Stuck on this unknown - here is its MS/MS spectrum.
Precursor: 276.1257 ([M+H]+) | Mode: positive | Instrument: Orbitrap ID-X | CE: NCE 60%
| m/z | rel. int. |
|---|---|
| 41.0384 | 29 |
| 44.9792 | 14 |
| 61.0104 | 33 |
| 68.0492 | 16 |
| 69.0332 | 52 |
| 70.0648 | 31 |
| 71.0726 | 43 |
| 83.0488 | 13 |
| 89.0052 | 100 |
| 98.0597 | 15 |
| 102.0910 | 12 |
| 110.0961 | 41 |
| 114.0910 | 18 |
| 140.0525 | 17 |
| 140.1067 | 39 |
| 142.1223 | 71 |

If [M+H]+ is correct, the neutral compound is 276.1257 - 1.0073 = 275.1184 Da.
Got 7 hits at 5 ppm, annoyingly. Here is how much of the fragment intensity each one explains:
C13H14FN5O +0.7 ppm, 57%
C12H21NO4S -2.6 ppm, 100%
C10H15F2N5O2 -3.5 ppm, 70%
m/z 89.0052 unexplained by C10H15F2N5O2; explained by C12H21NO4S as C3H5OS+.
Going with C12H21NO4S here - most fragments fit it, -2.6 ppm off, RDBE 3.
Proposed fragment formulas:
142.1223 C8H16NO+, loss of C4H6O3S
110.0961 C7H12N+, loss of C5H10O4S
89.0052 C3H5OS+, loss of C9H17NO3
71.0726 C4H9N+, loss of C8H13O4S
69.0332 C4H5O+, loss of C8H17NO3S
These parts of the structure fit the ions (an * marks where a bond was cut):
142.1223 *C1CCN(C(=O)C(*)(C)C)C1
71.0726 *C1CCN(*)C1
69.0332 *C(=O)C(*)(C)C
Note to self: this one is COC1CCN(C(=O)C(C)(C)S(=O)(=O)C2CC2)C1, C12H21NO4S.
